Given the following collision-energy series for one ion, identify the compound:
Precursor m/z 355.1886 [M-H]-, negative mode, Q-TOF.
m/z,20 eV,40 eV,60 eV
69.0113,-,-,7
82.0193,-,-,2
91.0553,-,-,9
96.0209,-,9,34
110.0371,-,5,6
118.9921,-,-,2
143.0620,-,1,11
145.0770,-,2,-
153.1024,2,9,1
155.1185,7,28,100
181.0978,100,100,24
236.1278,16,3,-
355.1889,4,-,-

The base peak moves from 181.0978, C9H13N2O2-, at the lowest energy to 155.1185, C8H15N2O-, at the highest.
{"fragments": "181.0978 C9H13N2O2-, 155.1185 C8H15N2O-, 143.0620 C9H7N2-, 96.0209 C3H2N3O-", "formula": "C18H24N6O2", "smiles": "c1cccc(Cn2cc(NC(=O)NCC(=O)NC3CCCCC3)nn2)c1"}
